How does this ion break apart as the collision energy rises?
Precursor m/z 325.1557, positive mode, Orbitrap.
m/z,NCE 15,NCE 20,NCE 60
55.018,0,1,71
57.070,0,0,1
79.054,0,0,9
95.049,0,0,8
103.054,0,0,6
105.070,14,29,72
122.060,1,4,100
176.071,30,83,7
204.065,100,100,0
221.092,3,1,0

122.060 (C7H8NO+) becomes the base peak at high energy, while 204.065 (C11H10NO3+) holds that role at low energy.
{"adduct": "[M+H]+", "fragments": "204.065 C11H10NO3+; 176.071 C10H10NO2+; 122.060 C7H8NO+; 105.070 C8H9+; 55.018 C3H3O+", "formula": "C19H20N2O3", "name": "2-(4-oxo-2,3-dihydro-1,5-benzoxazepin-5-yl)-N-[(1S)-1-phenylethyl]acetamide", "smiles": "CC(NC(=O)CN1C(=O)CCOc2ccccc21)c1ccccc1"}
